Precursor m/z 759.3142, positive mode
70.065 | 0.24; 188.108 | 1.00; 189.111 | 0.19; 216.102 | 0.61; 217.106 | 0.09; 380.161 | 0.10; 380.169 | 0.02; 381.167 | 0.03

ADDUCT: [2M+H]+
FORMULA: C21H21N3O4
FRAGMENTS: 216.102 C13H14NO2+; 188.108 C12H14NO+; 70.065 C4H8N+
DIAGNOSTIC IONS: 70.065 = pyrrolinium (proline/pyrrolidine immonium)
SMILES: C(=O)(Nc1ccc2c(c1)oc(=O)n2C)C1CCCN1C(=O)Cc1ccccc1
INSTRUMENT: Bruker timsTOF Pro 2
COLLISION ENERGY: 40 eV
CCS: 266.2
